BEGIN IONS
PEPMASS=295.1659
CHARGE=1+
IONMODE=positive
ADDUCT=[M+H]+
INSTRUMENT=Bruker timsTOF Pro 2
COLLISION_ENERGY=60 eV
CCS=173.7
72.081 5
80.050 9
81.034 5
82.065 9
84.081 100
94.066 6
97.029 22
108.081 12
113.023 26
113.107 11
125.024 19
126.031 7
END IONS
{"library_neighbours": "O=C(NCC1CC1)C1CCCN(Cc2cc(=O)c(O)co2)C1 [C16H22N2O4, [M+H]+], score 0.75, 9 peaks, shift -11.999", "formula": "C15H22N2O4", "fragments": "113.023 C5H5O3+; 97.029 C5H5O2+; 84.081 C5H10N+", "rdbe": "6", "smiles": "CC(C)N1C(=O)CN(Cc2cc(=O)c(O)co2)CC1(C)C"}
